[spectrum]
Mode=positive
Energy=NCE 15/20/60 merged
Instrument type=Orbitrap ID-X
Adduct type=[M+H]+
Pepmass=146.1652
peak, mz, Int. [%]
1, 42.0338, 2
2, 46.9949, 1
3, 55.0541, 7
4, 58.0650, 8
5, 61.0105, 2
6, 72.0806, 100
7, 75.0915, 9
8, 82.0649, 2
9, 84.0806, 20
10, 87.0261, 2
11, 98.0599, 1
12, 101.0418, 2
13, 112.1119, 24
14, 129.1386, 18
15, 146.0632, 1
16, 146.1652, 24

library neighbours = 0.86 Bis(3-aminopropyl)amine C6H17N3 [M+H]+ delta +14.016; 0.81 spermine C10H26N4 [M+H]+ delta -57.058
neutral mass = 145.1579
formula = C7H19N3
class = Organic nitrogen compounds > Organonitrogen compounds > Amines
np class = Alkaloids > Ornithine alkaloids > Polyamines
smiles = C(CCN)NCCCCN
name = spermidine
reported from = Vicia faba, Nicotiana tabacum, Senecio vulgaris and 12 more
